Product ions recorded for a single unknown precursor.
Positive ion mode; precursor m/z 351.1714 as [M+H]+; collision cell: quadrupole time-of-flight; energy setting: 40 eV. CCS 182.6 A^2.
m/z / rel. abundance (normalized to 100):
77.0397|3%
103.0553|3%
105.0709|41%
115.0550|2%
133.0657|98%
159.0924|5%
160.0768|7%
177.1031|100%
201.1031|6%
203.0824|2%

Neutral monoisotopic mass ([M+H]+): 351.1714 - 1.0073 = 350.1641 Da
Formula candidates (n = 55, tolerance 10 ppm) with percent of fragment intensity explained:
C18H23FN2O4 -0.2 ppm, 100%
C14H22N8OS +1.1 ppm, 100%
C21H22N2O3 +3.1 ppm, 100%
C16H23ClN6O +5.5 ppm, 100%
Candidate C21H22N2O3 preferred (+3.1 ppm, RDBE 12); candidates such as C18H23FN2O4 achieve the same coverage only with more heteroatom kinds.
Fragment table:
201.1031 C12H13N2O+, loss of C9H10O2
177.1031 C10H13N2O+, loss of C11H10O2
160.0768 C10H10NO+, loss of C11H13NO2
133.0657 C9H9O+, loss of C12H14N2O2
105.0709 C8H9+, loss of C13H14N2O3
This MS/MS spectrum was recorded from C(C(=O)Nc1cccc(N2CCCC2=O)c1)C1CCOc2ccccc21, which has the formula C21H22N2O3.
